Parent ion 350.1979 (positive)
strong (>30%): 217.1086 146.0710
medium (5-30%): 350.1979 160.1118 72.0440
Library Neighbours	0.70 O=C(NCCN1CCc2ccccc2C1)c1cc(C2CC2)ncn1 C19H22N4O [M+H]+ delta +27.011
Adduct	[M+H]+
Neutral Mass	349.1903
Candidate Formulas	C20H23N5O (+1.0 ppm), C12H24F5N5O (+1.5 ppm), C18H28N3O2P (-3.7 ppm), C15H23F4N5 (+4.8 ppm); 16 CHNOPSFCl formulas within 5 ppm
Formula	C20H23N5O
Precursor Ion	C20H24N5O+
Fragments	217.1086 C11H13N4O+, 160.1118 C11H14N+, 146.0710 C8H8N3+, 72.0440 C3H6NO+
Smiles	Cc1cnc2c(cnn2CC(=O)NCCN2CCc3ccccc3C2)c1
Instrument	Orbitrap ID-X
Collision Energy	30% (normalized)
